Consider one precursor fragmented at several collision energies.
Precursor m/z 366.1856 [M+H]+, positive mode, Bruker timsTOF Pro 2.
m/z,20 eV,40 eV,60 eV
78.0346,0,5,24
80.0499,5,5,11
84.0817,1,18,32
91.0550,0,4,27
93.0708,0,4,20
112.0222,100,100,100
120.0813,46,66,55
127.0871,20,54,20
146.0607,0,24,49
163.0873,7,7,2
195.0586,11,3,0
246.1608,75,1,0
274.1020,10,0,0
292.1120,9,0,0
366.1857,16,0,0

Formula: C18H27N3O3S
Name: N-[1-(2-methylpropane-2-sulfonyl)piperidin-4-yl]-2,3-dihydro-1H-isoindole-2-carboxamide
Smiles: C1(NC(=O)N2Cc3ccccc3C2)CCN(S(=O)(=O)C(C)(C)C)CC1
